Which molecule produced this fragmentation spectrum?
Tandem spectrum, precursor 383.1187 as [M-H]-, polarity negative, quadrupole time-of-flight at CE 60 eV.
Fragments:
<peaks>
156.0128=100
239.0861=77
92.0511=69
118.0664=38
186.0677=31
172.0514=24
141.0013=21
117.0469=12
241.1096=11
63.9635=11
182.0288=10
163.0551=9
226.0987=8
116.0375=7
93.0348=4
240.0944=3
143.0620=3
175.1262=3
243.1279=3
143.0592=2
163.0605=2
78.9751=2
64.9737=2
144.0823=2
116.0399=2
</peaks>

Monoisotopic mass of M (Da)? 384.1256. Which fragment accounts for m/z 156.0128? C6H6NO2S-. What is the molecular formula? C19H20N4O3S. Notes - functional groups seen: amide; sulfonamide; benzene ring; piperidine; imidazole. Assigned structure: O=C(c1ccc2[nH]cnc2c1)N1CCC(NS(=O)(=O)c2ccccc2)CC1. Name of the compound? N-[1-(1H-1,3-benzodiazole-5-carbonyl)piperidin-4-yl]benzenesulfonamide.
